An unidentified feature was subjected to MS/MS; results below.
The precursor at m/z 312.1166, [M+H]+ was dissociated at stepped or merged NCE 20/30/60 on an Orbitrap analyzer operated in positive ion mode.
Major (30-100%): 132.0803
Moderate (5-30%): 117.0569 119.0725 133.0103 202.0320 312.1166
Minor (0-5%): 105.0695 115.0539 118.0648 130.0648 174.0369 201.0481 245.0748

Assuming [M+H]+, subtracting the adduct gives 312.1166 - 1.0073 = 311.1093 Da for the neutral.
Candidates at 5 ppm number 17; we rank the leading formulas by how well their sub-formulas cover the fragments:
C17H17N3OS +0.3 ppm, 99%
C14H18FN3O2S -3.4 ppm, 99%
C12H12F3N7 -4.2 ppm, 80%
Coverage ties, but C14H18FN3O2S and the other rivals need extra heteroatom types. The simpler C17H17N3OS is right (+0.3 ppm; RDBE 11).
Can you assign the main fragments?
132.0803 C9H10N+, loss of C8H8N2OS
119.0725 C8H9N+, loss of C9H9N2OS
118.0648 C8H8N+, loss of C9H10N2OS
117.0569 C8H7N+, loss of C9H11N2OS
Match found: C17H17N3OS / Cc1sc(NC(=O)CN2CCc3ccccc32)c(C#N)c1C
